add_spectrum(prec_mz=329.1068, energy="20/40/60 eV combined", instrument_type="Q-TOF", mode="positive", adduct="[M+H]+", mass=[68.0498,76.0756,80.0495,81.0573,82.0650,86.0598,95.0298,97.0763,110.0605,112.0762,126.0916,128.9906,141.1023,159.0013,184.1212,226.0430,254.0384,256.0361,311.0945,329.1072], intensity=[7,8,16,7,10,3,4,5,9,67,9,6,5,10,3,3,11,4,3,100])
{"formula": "C15H18ClFN2O3", "precursor_ion": "C15H19ClFN2O3+", "groups": "amide, tertiary amine, benzene ring, morpholine, pyrrolidine, aryl fluoride, aryl chloride", "smiles": "CN1CCOC2CN(C(=O)COc3ccc(F)cc3Cl)CC21", "name": "1-[(4aS,7aR)-4-methyl-octahydropyrrolo[3,4-b][1,4]oxazin-6-yl]-2-(2-chloro-4-fluorophenoxy)ethan-1-one"}
